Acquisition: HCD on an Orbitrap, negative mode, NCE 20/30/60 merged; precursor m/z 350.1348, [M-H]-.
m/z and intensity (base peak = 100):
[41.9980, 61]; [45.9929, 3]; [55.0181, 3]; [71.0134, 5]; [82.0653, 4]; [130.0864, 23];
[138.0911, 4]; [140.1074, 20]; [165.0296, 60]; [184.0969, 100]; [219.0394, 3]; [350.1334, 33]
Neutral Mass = 351.1430
Precursor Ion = C16H20N3O6-
Fragments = 184.0969 C9H14NO3-, 165.0296 C7H5N2O3-, 140.1074 C8H14NO-, 130.0864 C6H12NO2-, 41.9980 CNO-
Diagnostic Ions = 41.9980 = cyanate
Formula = C16H21N3O6
Rdbe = 8
Groups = carboxylic acid; amide; nitro; benzene ring
Smiles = c1cc(C(=O)NCCC(=O)NC(CC(C)C)C(=O)O)ccc1[N+](=O)[O-]
Name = N-((4-nitrophenyl)carbonyl)-beta-alanylleucine
